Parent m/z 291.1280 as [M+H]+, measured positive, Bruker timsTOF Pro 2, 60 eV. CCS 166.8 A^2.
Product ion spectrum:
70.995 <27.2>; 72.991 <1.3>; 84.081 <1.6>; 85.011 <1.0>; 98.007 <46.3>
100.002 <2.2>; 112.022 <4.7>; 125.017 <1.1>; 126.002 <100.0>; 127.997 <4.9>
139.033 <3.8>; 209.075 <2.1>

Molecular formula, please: C14H18N4OS
Key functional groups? amide, pyrrolidine, pyrazole, thiazole
Translate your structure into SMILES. Cc1cnn(CC2CCCN2C(=O)c2scnc2C)c1
